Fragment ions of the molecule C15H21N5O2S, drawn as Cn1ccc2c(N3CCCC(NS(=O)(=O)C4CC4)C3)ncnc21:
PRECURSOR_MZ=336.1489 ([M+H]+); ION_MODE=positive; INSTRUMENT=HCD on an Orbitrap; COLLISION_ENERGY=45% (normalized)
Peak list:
161.0820,0.22 C8H9N4+
187.0976,0.31 C10H11N4+
215.1290,1.00 C12H15N4+
336.1485,0.32 C15H22N5O2S+
